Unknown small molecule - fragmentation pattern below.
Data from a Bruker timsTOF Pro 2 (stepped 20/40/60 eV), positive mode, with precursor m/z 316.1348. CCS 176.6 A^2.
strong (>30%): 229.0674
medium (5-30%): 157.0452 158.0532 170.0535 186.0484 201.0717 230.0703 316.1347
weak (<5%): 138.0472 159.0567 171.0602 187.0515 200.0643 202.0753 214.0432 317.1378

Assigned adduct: [M+H]+. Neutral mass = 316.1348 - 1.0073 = 315.1275 Da.
formula_candidates=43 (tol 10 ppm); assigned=C18H18FNO3; error=+1.4 ppm; rdbe=10
What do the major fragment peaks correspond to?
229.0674 C14H10FO2+, loss of morpholine (C4H9NO)
201.0717 C13H10FO+, loss of C5H9NO2
186.0484 C12H7FO+, loss of C6H12NO2
170.0535 C12H7F+, loss of C6H12NO3
158.0532 C11H7F+, loss of C7H12NO3
Substructure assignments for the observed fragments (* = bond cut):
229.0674 *C(=O)c1ccc(-c2ccc(OC)cc2)cc1F
201.0717 *c1ccc(-c2ccc(OC)cc2)cc1F
186.0484 *Oc1ccc(-c2ccc(*)c(F)c2)cc1
170.0535 *c1ccc(-c2ccc(*)c(F)c2)cc1
Result: 4-{3-fluoro-4'-methoxy-[1,1'-biphenyl]-4-carbonyl}morpholine | C18H18FNO3 | COc1ccc(-c2ccc(C(=O)N3CCOCC3)c(F)c2)cc1
